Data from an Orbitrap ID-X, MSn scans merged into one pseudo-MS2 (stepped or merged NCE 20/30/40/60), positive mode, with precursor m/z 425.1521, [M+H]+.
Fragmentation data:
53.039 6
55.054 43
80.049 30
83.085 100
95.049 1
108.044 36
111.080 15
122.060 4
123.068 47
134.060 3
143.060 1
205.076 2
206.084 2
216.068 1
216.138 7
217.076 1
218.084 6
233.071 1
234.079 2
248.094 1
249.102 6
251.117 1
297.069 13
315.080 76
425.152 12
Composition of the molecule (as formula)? C23H24N2O4S. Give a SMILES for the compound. c1cc(S(=O)(=O)N(C(=O)C2CCCCC2)c2ccc(OC)cc2)c2ncccc2c1.
